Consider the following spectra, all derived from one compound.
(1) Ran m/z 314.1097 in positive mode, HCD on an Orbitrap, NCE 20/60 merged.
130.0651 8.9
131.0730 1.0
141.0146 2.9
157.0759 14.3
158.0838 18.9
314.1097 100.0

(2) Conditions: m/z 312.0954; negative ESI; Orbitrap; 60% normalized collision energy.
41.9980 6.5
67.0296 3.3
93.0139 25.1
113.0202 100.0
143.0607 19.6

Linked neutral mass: 313.1024 from 314.1097 as [M+H]+, 313.1027 from 312.0954 as [M-H]-
formula	C17H13F2N3O
fragments	from the [M+H]+ precursor, 158.0838 C10H10N2+; 157.0759 C10H9N2+
smiles	O=C(NCc1ccc(-n2ccnc2)cc1)c1ccc(F)c(F)c1
name	3,4-DIFLUORO-N-{[4-(1H-IMIDAZOL-1-YL)PHENYL]METHYL}BENZAMIDE
